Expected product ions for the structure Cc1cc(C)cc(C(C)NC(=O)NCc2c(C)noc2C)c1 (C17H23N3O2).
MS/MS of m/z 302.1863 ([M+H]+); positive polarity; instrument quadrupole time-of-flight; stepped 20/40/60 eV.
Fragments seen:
major (> 30 %) at m/z 133.102.
moderate (5–30 %) at m/z 91.055, 98.061, 105.071, 115.055, 117.071, 118.078, 131.086.
